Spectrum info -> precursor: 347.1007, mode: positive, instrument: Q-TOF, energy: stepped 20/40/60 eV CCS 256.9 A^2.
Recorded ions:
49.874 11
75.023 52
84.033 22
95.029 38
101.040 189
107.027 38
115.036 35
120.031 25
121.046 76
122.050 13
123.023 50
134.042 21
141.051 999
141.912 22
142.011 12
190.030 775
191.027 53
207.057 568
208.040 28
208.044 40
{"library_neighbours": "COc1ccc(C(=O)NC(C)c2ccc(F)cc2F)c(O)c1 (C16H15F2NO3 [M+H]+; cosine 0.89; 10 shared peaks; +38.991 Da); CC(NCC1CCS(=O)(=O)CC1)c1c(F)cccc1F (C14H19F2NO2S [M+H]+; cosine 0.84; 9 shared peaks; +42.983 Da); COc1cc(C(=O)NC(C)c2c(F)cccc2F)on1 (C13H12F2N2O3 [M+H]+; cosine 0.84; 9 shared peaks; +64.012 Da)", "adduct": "[M+H]+", "formula": "C18H13F3N2O2", "fragments": "207.057 C10H8FN2O2+; 190.030 C10H5FNO2+; 141.051 C8H7F2+", "smiles": "c1(C(=O)NC(C)c2ccc(F)c(F)c2)cc(-c2ccccc2F)on1"}
